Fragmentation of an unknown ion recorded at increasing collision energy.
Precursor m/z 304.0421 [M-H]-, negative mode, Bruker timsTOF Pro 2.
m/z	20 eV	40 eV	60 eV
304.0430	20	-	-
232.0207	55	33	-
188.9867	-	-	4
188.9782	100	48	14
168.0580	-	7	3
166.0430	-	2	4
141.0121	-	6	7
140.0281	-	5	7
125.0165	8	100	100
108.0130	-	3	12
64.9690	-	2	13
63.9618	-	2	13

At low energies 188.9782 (C7H6ClO2S-) dominates the spectrum; 125.0165 (C7H6Cl-) does so at high energies.
Formula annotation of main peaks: 232.0207 C9H11ClNO2S-, 188.9782 C7H6ClO2S-, 125.0165 C7H6Cl-, 108.0130 C2H6NO2S-, 64.9690 HO2S-, 63.9618 O2S-. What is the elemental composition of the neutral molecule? C12H16ClNO4S. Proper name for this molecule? 2-(N-ethyl-4-chloro-3-methylbenzenesulfonamido)propanoic acid. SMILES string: CCN(C(C)C(=O)O)S(=O)(=O)c1ccc(Cl)c(C)c1.
